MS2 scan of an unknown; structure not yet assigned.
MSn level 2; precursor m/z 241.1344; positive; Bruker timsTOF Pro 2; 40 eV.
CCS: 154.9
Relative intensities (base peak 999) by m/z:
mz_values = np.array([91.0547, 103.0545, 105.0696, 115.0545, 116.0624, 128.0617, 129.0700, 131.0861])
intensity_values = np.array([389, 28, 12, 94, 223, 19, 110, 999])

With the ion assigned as [M+H]+, the free molecule has mass 241.1344 - 1.0073 = 240.1271.
Searched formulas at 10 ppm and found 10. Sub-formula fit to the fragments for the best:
C12H17FN2O2 -1.2 ppm, 87%
C7H18ClFN6 +2.4 ppm, 2%
C13H21O2P -3.3 ppm, 87%
C15H16N2O +3.6 ppm, 98%
C14H21ClO -4.0 ppm, 21%
Top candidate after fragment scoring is C15H16N2O at +3.6 ppm with RDBE 9.
Fragment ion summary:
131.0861 C10H11+, loss of C5H6N2O
129.0700 C10H9+, loss of C5H8N2O
116.0624 C9H8+, loss of C6H9N2O
115.0545 C9H7+, loss of C6H10N2O
91.0547 C7H7+, loss of C8H10N2O; benzyl/tropylium
Annotation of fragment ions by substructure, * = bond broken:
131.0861 *Cc1ccc2c(c1)CCC2
129.0700 *Cc1ccc2c(c1)CCC2
116.0624 *c1ccc2c(c1)CCC2
115.0545 *c1ccc2c(c1)CCC2
ID: Cc1ccc(=O)n(Cc2ccc3c(c2)CCC3)n1  FORMULA: C15H16N2O
